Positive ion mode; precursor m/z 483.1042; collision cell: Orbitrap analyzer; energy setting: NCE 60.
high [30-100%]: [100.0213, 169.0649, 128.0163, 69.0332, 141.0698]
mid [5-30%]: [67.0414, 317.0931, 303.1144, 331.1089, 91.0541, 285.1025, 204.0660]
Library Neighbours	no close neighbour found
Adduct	[M+H]+
Candidate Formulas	C24H22N2O5S2 (-0.2 ppm), C13H20Cl2F4N8O3 (-0.5 ppm), C18H20F5N4O2PS (+0.9 ppm), C13H25ClFN4O10P (-2.4 ppm), C20H21ClF5N2O2P (+4.1 ppm); 233 CHNOPSFCl formulas within 5 ppm
Formula	C24H22N2O5S2
Fragments	169.0649 C12H9O+, 141.0698 C11H9+, 128.0163 C5H6NOS+, 100.0213 C4H6NS+, 69.0332 C4H5O+
Groups	carboxylic acid, amide, lactam, phenol, thioether, benzene ring
Smiles	CC(=Cc1ccccc1)C=C1SC(=S)N(CCCC(=O)Nc2ccc(C(=O)O)c(O)c2)C1=O
